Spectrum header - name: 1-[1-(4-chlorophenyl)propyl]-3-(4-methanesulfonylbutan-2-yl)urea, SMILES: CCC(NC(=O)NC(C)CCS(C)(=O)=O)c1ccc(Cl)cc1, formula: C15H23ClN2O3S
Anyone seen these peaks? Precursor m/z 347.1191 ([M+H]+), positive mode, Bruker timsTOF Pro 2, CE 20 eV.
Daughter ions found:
81.001 89
125.016 63
135.048 188
152.075 999
153.047 237
178.054 25
195.081 75
347.119 21
CCS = 179.5
